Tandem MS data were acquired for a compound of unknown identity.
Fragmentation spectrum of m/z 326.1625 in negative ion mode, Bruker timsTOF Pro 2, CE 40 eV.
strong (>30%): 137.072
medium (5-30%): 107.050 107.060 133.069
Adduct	[M-H]-
Formula	C17H21N5O2
Smiles	O=C(Nc1ccc(N2CCCC2)cn1)c1c[nH]nc1C1CCOC1
